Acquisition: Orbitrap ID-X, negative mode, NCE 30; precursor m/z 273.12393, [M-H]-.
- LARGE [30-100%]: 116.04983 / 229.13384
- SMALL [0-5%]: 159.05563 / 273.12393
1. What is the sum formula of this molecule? C15H18N2O3
2. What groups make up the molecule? carboxylic acid, amide, benzene ring, indole
3. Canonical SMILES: CCCCC(NC(=O)c1cc2ccccc2[nH]1)C(=O)O
